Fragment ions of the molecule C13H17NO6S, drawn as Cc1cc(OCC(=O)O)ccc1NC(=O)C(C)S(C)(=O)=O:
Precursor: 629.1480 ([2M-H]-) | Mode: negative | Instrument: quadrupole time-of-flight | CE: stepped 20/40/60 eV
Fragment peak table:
strong (>30%): 314.0710 [C13H16NO6S-]
medium (5-30%): 148.0405 [C8H6NO2-] 206.0464 [C10H8NO4-] 256.0653 [C11H14NO4S-]
weak (<5%): 78.9865 [CH3O2S-] 107.0181 [C3H7O2S-] 176.0719 [C10H10NO2-]
